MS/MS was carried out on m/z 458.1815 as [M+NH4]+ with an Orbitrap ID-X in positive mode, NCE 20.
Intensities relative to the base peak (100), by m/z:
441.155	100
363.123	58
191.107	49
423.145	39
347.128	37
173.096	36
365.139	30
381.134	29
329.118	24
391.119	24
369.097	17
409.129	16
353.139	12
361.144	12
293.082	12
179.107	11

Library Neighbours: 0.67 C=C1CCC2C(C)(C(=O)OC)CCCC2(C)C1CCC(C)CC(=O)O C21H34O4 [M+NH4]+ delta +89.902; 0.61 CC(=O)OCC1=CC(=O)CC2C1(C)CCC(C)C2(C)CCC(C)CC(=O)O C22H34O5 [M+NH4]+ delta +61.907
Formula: C24H24O8
Precursor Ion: C24H28NO8+
Fragments: 441.155 C24H25O8+, 423.145 C24H23O7+, 381.134 C22H21O6+, 365.139 C22H21O5+, 363.123 C22H19O5+, 347.128 C22H19O4+, 191.107 C12H15O2+, 173.096 C12H13O+
Rdbe: 13
